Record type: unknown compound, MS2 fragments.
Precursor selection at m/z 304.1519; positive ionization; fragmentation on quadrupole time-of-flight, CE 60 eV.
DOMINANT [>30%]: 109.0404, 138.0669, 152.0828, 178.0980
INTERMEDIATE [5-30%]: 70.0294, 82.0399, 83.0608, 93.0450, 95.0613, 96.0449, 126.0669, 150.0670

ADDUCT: [M+H]+
FORMULA: C13H17N7O2
SMILES: COc1ccnc(N2CCN(C(=O)Cn3cncn3)CC2)n1
